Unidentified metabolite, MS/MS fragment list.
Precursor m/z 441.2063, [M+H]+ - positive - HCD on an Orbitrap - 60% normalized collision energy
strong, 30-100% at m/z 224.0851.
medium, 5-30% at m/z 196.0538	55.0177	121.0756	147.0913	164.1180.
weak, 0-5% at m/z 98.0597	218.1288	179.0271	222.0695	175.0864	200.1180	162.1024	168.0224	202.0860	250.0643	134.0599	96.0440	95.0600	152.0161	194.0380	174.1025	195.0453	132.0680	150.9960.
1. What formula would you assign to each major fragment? 224.0851 C10H14N3OS+, 196.0538 C8H10N3OS+, 147.0913 C9H11N2+, 121.0756 C7H9N2+, 55.0177 C3H3O+
2. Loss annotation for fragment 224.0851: C12H15N3O
3. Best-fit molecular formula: C22H28N6O2S
4. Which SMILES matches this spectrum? CCN(CC)c1nc2ccsc2c(=O)n1CCC(=O)N1CCN(c2ccccn2)CC1
